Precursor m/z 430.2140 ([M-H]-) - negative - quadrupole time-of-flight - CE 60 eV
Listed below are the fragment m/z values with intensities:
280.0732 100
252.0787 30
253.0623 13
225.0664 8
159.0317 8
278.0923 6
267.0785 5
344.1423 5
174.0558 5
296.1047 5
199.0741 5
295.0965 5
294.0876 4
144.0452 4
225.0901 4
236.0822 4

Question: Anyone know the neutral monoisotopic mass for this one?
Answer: 431.2209
Question: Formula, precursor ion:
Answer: C26H28N3O3-
Question: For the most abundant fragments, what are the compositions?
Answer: 344.1423 C21H18N3O2-; 278.0923 C16H12N3O2-; 267.0785 C15H11N2O3-; 253.0623 C14H9N2O3-; 225.0664 C13H9N2O2-
Question: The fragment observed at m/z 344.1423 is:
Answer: C21H18N3O2-
Question: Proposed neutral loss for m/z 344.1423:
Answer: C5H10O
Question: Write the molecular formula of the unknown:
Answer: C26H29N3O3
Question: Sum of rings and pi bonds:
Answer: 14
Question: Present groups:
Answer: methoxy; tertiary amine; benzene ring; pyrimidine
Question: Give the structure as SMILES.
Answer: CCCOc1ccc(C=Cc2nc3c(c(=O)[nH]2)CN(Cc2ccccc2)CC3)cc1OC
